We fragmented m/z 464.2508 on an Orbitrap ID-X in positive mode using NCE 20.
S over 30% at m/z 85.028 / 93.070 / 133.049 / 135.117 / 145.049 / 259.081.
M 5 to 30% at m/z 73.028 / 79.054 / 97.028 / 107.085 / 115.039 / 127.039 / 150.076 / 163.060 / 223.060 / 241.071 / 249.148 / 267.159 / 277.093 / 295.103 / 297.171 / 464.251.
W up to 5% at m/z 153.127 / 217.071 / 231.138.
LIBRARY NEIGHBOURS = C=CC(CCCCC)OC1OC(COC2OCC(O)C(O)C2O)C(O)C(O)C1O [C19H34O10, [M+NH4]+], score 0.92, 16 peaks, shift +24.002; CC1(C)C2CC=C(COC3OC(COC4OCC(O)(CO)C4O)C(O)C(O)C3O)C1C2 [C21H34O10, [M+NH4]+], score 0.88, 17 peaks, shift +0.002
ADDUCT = [M+NH4]+
NEUTRAL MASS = 446.2152
FORMULA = C21H34O10
CLASS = Terpene glycosides
SMILES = CC1(C)C2CC=C(COC3OC(COC4OCC(O)C(O)C4O)C(O)C(O)C3O)C1C2
NAME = [(1S,5R)-6,6-Dimethylbicyclo[3.1.1]hept-2-en-2-yl]methyl 6-O-alpha-L-arabinopyranosyl-beta-D-glucopyranoside
MAIN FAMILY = Crassulaceae
